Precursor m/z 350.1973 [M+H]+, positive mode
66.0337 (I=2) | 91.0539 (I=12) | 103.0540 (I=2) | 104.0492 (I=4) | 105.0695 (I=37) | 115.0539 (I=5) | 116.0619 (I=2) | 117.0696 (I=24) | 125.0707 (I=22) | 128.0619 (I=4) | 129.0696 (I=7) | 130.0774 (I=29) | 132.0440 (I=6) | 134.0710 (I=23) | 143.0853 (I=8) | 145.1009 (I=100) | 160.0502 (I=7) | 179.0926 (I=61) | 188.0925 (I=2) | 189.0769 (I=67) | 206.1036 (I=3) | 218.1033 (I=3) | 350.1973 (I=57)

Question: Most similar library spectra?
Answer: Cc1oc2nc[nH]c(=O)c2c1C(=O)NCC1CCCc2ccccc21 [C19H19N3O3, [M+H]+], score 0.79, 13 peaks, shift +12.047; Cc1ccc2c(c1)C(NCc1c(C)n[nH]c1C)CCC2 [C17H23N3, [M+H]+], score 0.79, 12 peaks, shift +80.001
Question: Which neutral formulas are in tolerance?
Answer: C12H24F5N5O (-0.2 ppm), C20H23N5O (-0.7 ppm), C17H32FNOS2 (-2.6 ppm), C19H27NO5 (+3.2 ppm); 14 CHNOPSFCl formulas within 5 ppm
Question: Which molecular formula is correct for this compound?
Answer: C20H23N5O
Question: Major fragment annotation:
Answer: 189.0769 C9H9N4O+; 145.1009 C11H13+; 130.0774 C10H10+; 117.0696 C9H9+; 105.0695 C8H9+
Question: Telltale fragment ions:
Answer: 91.0539 = benzyl/tropylium
Question: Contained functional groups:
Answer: amide, benzene ring, pyrrolidine, pyrimidine
Question: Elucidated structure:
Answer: n1c(C)cc(C)n2nc(CC(=O)N3CCCC3c3ccccc3C)nc12
Question: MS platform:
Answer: Orbitrap ID-X
Question: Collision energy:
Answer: NCE 20/45/60 merged
